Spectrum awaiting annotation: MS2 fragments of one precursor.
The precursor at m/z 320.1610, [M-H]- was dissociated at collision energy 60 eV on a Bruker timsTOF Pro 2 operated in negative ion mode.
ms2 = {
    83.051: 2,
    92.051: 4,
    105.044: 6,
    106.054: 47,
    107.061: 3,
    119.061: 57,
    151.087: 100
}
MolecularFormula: C16H23N3O4
Groups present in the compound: amide, lactam, alcohol, methoxy, pyridine
Tentative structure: COCCc1ccnc(NC(=O)CN2CCCCC(O)C2=O)c1
